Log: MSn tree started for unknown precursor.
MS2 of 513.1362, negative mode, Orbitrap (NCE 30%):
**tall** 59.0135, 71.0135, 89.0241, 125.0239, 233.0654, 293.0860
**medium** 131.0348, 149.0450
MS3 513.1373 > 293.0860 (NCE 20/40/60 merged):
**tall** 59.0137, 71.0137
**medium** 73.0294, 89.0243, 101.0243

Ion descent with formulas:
C20H30ClO13- -(C9H13ClO4)-> C11H17O9-
Which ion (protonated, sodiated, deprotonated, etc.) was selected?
[M+Cl]-
Which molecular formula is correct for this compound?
C20H30O13
Which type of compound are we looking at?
Organooxygen compounds / Carbohydrates and carbohydrate conjugates
Inferred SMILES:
COc1cc(OC2OC(COC3OCC(O)C(O)C3O)C(O)C(O)C2O)cc(OC)c1OC
